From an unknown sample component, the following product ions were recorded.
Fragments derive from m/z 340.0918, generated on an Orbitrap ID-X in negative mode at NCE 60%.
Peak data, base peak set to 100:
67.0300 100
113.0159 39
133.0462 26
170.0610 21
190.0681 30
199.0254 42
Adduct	[M-H]-
Formula	C15H14F3N3O3
Smiles	n1cc(C(=O)O)cn1CC(=O)N(C)Cc1ccccc1C(F)(F)F
